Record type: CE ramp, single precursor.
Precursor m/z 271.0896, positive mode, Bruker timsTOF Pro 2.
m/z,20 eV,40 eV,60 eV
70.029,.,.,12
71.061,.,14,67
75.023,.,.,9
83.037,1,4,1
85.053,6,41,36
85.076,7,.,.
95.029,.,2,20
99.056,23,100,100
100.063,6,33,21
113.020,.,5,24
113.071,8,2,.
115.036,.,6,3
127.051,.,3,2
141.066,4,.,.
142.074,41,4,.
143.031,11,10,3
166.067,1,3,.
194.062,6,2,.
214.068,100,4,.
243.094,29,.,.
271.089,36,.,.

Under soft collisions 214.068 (C10H10F2NO2+) leads; under hard collisions 99.056 (C4H7N2O+) leads.
Q: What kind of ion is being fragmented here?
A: [M+H]+
Q: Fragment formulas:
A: 243.094 C11H13F2N2O2+, 214.068 C10H10F2NO2+, 143.031 C7H5F2O+, 142.074 C6H10N2O2+, 113.020 C6H3F2+, 100.063 C4H8N2O+, 99.056 C4H7N2O+, 95.029 C6H4F+
Q: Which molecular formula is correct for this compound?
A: C12H12F2N2O3
Q: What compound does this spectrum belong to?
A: 4-[2-(2,4-difluorophenoxy)acetyl]piperazin-2-one
Q: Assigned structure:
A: O=C1CN(C(=O)COc2ccc(F)cc2F)CCN1
